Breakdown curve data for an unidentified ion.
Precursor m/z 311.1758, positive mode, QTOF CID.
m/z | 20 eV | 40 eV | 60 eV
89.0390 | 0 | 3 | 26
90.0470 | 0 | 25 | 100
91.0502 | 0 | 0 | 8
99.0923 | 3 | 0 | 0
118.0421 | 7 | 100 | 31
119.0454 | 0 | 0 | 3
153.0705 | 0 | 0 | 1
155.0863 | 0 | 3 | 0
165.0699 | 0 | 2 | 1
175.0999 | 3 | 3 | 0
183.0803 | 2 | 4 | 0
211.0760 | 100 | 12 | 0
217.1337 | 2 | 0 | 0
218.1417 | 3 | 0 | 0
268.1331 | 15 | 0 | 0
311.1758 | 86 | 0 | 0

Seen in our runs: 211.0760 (C14H11O2+) tops the low-energy scan, 90.0470 (C7H6+) tops the high-energy scan.
What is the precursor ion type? [M+H]+
Fragment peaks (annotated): 268.1331 C17H18NO2+; 211.0760 C14H11O2+; 118.0421 C8H6O+; 90.0470 C7H6+; 89.0390 C7H5+
Which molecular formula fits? C19H22N2O2
What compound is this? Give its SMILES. O=C(c1ccc(COc2ccccc2)cc1)N1CCCNCC1
Chemical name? 1-[4-(phenoxymethyl)benzoyl]-1,4-diazepane
